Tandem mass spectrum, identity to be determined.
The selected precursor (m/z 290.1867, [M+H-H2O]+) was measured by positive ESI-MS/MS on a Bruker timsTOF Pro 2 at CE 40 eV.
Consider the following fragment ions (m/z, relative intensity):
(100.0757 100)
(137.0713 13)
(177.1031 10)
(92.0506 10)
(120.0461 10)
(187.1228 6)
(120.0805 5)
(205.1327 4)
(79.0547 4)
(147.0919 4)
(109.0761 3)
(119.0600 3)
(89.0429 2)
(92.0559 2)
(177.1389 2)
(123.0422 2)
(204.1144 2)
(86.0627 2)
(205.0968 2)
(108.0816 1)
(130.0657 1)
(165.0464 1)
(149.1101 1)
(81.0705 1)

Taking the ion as [M+H-H2O]+, the neutral mass is 290.1867 + 17.0033 = 307.1900 Da.
Mass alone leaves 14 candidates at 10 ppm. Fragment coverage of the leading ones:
C16H25N3O3 +1.3 ppm, 91%
C11H26ClN7O +4.1 ppm, 80%
C10H26N7O2P +4.7 ppm, 87%
C9H22FN9O2 +6.3 ppm, 89%
Equal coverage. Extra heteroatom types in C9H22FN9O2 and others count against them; C16H25N3O3 stands (+1.3 ppm, RDBE 6).
Fragment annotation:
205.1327 C12H17N2O+, loss of C4H7NO
187.1228 C12H15N2+, loss of C4H9NO2
177.1031 C10H13N2O+, loss of C6H11NO
137.0713 C7H9N2O+, loss of C9H15NO
120.0461 C7H6NO+, loss of C9H18N2O
100.0757 C5H10NO+, loss of C11H14N2O; methylene-morpholinium
92.0506 C6H6N+, loss of C10H18N2O2
Which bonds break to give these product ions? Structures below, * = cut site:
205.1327 *Cc1ccc(C(=O)NC(C)C(*)(C)C)nc1
177.1031 *c1ccc(CN2CCOCC2)cn1
137.0713 *Cc1ccc(C(=O)N*)nc1
120.0461 *Cc1ccc(C(*)=O)nc1
The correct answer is N-[(2S)-3-hydroxy-3-methylbutan-2-yl]-5-[(morpholin-4-yl)methyl]pyridine-2-carboxamide, C16H25N3O3, SMILES CC(NC(=O)c1ccc(CN2CCOCC2)cn1)C(C)(C)O.
